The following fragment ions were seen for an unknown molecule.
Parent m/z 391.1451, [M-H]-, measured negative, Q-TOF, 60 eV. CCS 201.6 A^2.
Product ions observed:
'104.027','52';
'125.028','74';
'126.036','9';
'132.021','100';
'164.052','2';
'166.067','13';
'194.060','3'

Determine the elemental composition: C23H21FN2O3
Predicted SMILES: CC1CN(C(=O)Cc2cccc(OCc3cccnc3)c2)c2ccc(F)cc2O1
